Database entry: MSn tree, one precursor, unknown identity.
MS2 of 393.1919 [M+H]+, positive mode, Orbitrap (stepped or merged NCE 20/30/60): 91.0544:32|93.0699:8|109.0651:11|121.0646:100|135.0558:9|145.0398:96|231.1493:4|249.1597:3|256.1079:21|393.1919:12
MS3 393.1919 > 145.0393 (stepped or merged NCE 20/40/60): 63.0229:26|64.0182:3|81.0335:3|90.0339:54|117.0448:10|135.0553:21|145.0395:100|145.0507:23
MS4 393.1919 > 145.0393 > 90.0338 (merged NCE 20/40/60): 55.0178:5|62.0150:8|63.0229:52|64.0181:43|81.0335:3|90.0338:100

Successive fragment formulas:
C22H25N4O3+ -(C14H20N2O2)-> C8H5N2O+ -(C2HNO)-> C6H4N+
Which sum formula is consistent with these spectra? C22H24N4O3. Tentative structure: COc1ccccc1CNC(=O)C1CCCN(C(=O)c2ccc3[nH]ncc3c2)C1.
